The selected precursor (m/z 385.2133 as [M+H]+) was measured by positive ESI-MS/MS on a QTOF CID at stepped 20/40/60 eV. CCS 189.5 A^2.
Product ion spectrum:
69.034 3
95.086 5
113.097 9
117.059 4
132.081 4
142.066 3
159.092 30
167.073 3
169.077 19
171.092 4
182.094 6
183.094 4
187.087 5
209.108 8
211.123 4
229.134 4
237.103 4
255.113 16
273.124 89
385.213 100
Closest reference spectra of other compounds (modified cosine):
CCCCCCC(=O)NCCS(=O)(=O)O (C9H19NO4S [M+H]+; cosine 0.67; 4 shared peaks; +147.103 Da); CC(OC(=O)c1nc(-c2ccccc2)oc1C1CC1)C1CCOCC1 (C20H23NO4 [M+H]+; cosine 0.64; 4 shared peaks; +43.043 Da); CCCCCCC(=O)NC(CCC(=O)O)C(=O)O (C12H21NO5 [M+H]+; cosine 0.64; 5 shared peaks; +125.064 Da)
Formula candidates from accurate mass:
C22H28N2O4 (+2.9 ppm), C19H29F5O2 (-7.2 ppm), C16H33ClN2O6 (+8.6 ppm); 63 CHNOPSFCl formulas within 10 ppm
Chemical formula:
C22H28N2O4
double_bond_equivalents:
10
Structure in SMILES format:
Cc1ccccc1-n1nccc1C1OCCC1C(=O)OC(C)CC1CCOC1
